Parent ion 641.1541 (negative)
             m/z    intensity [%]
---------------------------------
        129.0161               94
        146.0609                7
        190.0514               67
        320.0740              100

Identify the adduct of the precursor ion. [2M-H]-. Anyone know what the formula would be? C16H13F2NO4. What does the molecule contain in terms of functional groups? carboxylic acid; amide; benzene ring; aryl fluoride. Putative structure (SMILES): O=C(O)c1cccc(C(=O)NCCOc2ccc(F)cc2F)c1. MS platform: Bruker timsTOF Pro 2. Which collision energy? 40 eV. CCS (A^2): 246.8.
